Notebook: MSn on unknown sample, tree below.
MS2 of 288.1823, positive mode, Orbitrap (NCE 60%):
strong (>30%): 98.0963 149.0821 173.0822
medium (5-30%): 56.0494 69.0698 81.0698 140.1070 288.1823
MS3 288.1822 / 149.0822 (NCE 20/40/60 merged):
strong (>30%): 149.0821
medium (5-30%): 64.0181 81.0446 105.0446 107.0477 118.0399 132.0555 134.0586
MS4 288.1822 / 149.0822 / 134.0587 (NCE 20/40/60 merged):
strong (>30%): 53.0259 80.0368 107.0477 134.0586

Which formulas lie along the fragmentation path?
C15H22N5O+, minus C8H13NO gives C7H9N4+, minus CH3 gives C6H6N4+
Precursor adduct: [M+H]+. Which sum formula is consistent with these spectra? C15H21N5O. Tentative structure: CC(=O)N1CCC(C)C(N(C)c2ncnc3[nH]ccc23)C1.
